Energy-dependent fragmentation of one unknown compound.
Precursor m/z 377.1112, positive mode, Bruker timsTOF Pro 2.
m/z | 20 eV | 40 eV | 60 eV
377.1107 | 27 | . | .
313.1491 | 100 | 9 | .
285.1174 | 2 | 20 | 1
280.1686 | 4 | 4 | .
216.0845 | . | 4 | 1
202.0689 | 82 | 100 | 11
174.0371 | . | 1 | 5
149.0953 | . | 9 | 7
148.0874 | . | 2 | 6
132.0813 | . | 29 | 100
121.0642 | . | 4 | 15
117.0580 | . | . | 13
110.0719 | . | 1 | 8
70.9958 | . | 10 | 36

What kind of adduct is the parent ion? [M+H]+
Main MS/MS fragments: 202.0689 C12H12NS+
Deduce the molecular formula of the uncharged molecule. C17H20N4O2S2
Proposed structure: CCc1ccc(-c2nc(CS(=O)(=O)c3nnc(C)n3CC)cs2)cc1
